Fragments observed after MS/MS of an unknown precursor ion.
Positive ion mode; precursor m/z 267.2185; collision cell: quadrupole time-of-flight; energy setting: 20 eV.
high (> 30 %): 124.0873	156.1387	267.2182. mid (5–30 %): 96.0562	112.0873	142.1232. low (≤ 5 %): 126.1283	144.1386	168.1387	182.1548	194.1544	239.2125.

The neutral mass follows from [M+H]+ as 267.2185 - 1.0073 = 266.2112 Da.
3 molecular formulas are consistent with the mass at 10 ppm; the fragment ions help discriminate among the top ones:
C14H26N4O +2.1 ppm, 100%
C11H27FN4O2 -2.2 ppm, 3%
C7H23FN10 +7.9 ppm, 38%
Peak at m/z 126.1283: consistent with C8H16N+ from C14H26N4O, impossible for C7H23FN10.
The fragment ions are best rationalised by C14H26N4O (delta +2.1 ppm, RDBE 4).
Fragment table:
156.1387 C9H18NO+, loss of C5H9N3
144.1386 C8H18NO+, loss of C6H9N3
142.1232 C8H16NO+, loss of C6H11N3
124.0873 C6H10N3+, loss of C8H17NO
112.0873 C5H10N3+, loss of C9H17NO
96.0562 C4H6N3+, loss of C10H21NO
Hit: {1-[(1-ethyl-4-methyl-1H-1,2,3-triazol-5-yl)methyl]-5,5-dimethylpiperidin-2-yl}methanol, C14H26N4O, C1(CO)CCC(C)(C)CN1Cc1c(C)nnn1CC
